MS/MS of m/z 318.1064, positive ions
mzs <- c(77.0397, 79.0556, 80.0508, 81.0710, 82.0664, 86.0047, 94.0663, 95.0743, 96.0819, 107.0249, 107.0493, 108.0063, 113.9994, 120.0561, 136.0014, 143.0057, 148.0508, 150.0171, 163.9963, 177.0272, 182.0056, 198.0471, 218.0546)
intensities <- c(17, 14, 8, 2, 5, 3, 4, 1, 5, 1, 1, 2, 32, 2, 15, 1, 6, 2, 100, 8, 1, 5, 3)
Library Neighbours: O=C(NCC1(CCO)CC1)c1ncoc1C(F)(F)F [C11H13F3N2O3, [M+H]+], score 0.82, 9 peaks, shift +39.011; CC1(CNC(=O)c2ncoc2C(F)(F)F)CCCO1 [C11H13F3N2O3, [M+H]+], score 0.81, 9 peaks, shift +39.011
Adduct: [M+H]+
Formula: C13H14F3N3O3
Smiles: CN1CC2CCC(CC1=O)N2C(=O)c1ncoc1C(F)(F)F
Instrument: Bruker timsTOF Pro 2
Collision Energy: 60 eV
Ccs: 161.0
